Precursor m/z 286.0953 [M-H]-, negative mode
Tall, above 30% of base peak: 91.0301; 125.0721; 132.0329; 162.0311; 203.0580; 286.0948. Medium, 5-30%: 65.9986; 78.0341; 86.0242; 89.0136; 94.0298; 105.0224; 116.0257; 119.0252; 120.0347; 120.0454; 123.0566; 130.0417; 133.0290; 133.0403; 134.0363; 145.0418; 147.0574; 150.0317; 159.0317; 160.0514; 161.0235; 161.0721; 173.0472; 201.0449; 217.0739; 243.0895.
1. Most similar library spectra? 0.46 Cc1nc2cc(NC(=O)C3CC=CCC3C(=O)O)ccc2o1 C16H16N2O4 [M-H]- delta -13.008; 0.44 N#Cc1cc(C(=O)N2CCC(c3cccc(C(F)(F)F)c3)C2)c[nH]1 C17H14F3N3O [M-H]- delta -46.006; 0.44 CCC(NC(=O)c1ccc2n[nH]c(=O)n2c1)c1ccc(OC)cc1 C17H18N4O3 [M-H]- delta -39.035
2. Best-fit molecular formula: C13H13N5O3
3. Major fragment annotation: 203.0580 C9H7N4O2-; 125.0721 C6H9N2O-; 91.0301 C5H3N2-
4. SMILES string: O=C(c1ccc2n[nH]c(=O)n2c1)N1CC(=O)N(C2CC2)C1
5. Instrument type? Bruker timsTOF Pro 2
6. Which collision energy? 40 eV
7. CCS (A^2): 172.8
